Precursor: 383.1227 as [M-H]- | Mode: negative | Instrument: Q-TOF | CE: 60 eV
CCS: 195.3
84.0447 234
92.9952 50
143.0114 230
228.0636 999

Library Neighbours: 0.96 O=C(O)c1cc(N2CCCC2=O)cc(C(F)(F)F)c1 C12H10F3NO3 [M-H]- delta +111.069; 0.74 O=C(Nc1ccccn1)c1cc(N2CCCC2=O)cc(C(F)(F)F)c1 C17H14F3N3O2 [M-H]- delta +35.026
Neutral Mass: 384.1297
Formula: C18H19F3N2O4
Fragments: 143.0114 C7H2F3-; 84.0447 C4H6NO-
Rdbe: 9
Smiles: O=C(O)C1CCCN(C(=O)c2cc(N3CCCC3=O)cc(C(F)(F)F)c2)C1
